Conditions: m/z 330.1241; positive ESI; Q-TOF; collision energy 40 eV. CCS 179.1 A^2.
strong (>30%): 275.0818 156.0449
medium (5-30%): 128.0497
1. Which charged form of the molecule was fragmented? [M+H]+
2. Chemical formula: C20H15N3O2
3. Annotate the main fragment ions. 275.0818 C17H11N2O2+, 156.0449 C10H6NO+, 128.0497 C9H6N+
4. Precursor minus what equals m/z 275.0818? C3H5N
5. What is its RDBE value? 15
6. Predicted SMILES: c1cccc(C(=O)NCC#C)c1NC(=O)c1cccc2cccnc12
7. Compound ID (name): N-{2-[(prop-2-yn-1-yl)carbamoyl]phenyl}quinoline-8-carboxamide
